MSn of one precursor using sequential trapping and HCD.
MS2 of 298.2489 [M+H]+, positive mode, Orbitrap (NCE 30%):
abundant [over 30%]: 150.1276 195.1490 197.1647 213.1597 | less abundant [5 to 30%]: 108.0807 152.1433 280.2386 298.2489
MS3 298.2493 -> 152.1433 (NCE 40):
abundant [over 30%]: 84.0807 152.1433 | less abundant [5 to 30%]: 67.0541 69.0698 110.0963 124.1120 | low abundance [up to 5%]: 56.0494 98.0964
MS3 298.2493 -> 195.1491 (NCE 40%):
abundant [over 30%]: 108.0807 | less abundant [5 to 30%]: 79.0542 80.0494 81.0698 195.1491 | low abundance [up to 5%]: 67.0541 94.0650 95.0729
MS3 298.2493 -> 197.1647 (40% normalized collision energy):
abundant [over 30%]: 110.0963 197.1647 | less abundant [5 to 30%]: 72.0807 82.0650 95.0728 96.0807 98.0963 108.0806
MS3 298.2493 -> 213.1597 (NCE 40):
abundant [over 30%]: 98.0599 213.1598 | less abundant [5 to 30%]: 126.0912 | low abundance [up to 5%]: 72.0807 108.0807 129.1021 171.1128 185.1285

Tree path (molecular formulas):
C16H32N3O2+ -(C6H14N2O2)-> C10H18N+
C16H32N3O2+ -(C5H13NO)-> C11H19N2O+
C16H32N3O2+ -(C5H11NO)-> C11H21N2O+
C16H32N3O2+ -(C5H11N)-> C11H21N2O2+
{"formula": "C16H31N3O2", "smiles": "C1CN(CC(=O)NC(C)C)CCC1(O)CN1CCCCC1", "name": "2-{4-hydroxy-4-[(piperidin-1-yl)methyl]piperidin-1-yl}-N-(propan-2-yl)acetamide"}
